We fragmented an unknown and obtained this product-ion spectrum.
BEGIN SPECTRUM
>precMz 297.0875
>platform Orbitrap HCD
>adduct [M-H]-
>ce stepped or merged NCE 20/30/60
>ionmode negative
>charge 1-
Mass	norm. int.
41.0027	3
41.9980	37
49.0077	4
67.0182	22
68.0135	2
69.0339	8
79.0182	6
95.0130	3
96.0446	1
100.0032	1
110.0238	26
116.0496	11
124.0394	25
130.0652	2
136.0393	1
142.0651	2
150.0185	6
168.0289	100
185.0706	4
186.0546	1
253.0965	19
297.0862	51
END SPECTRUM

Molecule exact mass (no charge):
298.0954
Elemental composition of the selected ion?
C16H13N2O4-
Product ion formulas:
168.0289 C7H6NO4-; 124.0394 C6H6NO2-; 110.0238 C5H4NO2-; 67.0182 C4H3O-; 41.9980 CNO-
Fragment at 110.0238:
C5H4NO2-
Which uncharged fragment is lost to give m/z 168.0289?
C9H7N
Diagnostic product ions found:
41.9980 = cyanate
MolecularFormula:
C16H14N2O4
DBE:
11
To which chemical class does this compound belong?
Carboxylic acids and derivatives / Amino acids, peptides, and analogues
Please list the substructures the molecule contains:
carboxylic acid; amide; benzene ring; indole; furan
Structure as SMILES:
O=C(NC(Cc1c[nH]c2ccccc12)C(=O)O)c1ccco1
Putative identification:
2-[(Furan-2-carbonyl)-amino]-3-(1H-indol-3-yl)-propionic acid
